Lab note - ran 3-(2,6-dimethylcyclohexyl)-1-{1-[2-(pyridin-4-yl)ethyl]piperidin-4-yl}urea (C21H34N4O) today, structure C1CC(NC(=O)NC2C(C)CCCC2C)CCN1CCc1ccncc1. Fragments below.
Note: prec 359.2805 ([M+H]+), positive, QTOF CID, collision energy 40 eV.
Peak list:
# m/z | Intensity % | label
70.0659 | 54 | C4H8N+
94.0652 | 4 | C6H8N+
96.0814 | 4 | C6H10N+
106.0653 | 4 | C7H8N+
111.1173 | 5 | C8H15+
113.1078 | 100 | C6H13N2+
135.0920 | 6 | C8H11N2+
139.0875 | 10 | C7H11N2O+
189.1393 | 23 | C12H17N2+
223.1819 | 7 | C13H23N2O+
232.1454 | 34 | C13H18N3O+
237.1969 | 4 | C14H25N2O+
266.2231 | 59 | C15H28N3O+
359.2818 | 6 | C21H35N4O+
Collision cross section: 186.7
